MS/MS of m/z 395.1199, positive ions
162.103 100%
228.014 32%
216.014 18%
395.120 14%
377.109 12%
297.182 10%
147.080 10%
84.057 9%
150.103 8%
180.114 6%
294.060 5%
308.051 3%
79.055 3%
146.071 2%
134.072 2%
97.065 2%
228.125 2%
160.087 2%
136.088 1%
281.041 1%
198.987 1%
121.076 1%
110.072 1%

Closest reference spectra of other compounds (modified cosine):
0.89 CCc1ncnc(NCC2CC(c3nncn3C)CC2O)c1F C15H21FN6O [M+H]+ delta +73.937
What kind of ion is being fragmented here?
[M+H]+
Write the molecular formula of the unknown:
C16H23BrN6O
Product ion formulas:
377.109 C16H22BrN6+, 297.182 C16H21N6+, 228.014 C8H11BrN3+, 216.014 C7H11BrN3+, 162.103 C9H12N3+
double_bond_equivalents:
8
Annotated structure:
CC(C)c1ncc(Br)c(NCC2CC(c3nncn3C)CC2O)n1
Instrument:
Bruker timsTOF Pro 2
Energy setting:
40 eV
Collision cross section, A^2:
180.9
